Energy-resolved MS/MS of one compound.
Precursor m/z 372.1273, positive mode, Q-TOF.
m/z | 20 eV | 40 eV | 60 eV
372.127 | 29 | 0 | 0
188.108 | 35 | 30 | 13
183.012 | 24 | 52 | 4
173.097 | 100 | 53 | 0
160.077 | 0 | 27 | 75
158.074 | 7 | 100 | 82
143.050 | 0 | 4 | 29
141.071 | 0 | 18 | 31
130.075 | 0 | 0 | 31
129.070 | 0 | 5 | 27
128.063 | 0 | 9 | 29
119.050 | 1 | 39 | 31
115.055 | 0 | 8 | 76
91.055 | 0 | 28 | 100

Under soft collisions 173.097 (C12H13O+) leads; under hard collisions 91.055 (C7H7+) leads.
Q: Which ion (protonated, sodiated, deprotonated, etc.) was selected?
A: [M+H]+
Q: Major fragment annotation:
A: 188.108 C12H14NO+, 183.012 C8H7O3S+, 173.097 C12H13O+, 160.077 C10H10NO+, 158.074 C11H10O+, 143.050 C10H7O+, 141.071 C11H9+, 129.070 C10H9+
Q: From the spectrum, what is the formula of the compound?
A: C20H21NO4S
Q: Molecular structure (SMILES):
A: COc1ccc2c(c1)C1(CC1)CN(S(=O)(=O)c1cccc3c1OCC3)C2
